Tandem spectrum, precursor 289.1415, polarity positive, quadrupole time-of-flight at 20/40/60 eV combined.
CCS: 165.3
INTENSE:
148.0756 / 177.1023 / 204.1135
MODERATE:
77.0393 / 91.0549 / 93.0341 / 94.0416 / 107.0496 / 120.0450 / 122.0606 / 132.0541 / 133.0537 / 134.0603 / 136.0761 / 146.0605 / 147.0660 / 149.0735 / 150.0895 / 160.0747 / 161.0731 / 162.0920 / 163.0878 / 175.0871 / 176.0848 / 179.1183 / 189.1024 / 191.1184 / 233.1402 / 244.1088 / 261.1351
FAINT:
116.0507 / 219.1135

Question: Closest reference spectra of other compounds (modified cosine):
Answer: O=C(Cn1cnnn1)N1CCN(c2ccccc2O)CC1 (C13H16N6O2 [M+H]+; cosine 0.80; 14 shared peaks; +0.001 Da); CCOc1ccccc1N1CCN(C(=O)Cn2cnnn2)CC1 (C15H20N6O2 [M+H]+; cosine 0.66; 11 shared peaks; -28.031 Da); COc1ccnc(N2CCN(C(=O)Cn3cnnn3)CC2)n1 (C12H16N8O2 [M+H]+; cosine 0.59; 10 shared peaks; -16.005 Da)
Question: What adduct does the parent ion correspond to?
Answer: [M+H]+
Question: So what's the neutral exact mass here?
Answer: 288.1335
Question: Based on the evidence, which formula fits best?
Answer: C13H16N6O2
Question: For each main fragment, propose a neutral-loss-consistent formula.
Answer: 177.1023 C10H13N2O+, 175.0871 C10H11N2O+, 160.0747 C10H10NO+, 148.0756 C9H10NO+, 136.0761 C8H10NO+, 122.0606 C7H8NO+, 120.0450 C7H6NO+, 93.0341 C6H5O+
Question: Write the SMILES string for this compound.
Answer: O=C(Cn1cnnn1)N1CCN(c2cccc(O)c2)CC1
